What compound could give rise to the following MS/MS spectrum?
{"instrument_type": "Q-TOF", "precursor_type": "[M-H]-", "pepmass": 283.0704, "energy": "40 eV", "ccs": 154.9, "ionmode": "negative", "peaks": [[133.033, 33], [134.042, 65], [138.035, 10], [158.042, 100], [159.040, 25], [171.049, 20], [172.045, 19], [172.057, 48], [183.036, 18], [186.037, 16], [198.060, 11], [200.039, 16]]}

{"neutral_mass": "284.0773", "formula": "C13H11F3N2O2", "rdbe": "8", "smiles": "O=C(c1cc2cc(F)ccc2[nH]1)N1CC(O)(C(F)F)C1"}
